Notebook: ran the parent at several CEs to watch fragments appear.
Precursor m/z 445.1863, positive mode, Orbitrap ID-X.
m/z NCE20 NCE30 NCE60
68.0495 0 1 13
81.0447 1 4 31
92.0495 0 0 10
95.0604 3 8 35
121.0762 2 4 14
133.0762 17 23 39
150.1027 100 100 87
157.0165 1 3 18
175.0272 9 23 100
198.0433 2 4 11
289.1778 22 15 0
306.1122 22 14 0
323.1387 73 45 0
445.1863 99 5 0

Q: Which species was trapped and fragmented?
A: [M+H]+
Q: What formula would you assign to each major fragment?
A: 323.1387 C14H20ClN6O+; 306.1122 C14H17ClN5O+; 289.1778 C14H21N6O+; 198.0433 C8H9ClN3O+; 157.0165 C6H6ClN2O+; 150.1027 C8H12N3+; 133.0762 C8H9N2+; 121.0762 C7H9N2+
Q: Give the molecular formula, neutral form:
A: C20H25ClN8O2
Q: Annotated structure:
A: CCc1n[nH]c(C(=O)N2CC(NC(=O)CCc3cn[nH]c3)C(c3cnn(C)c3)C2)c1Cl
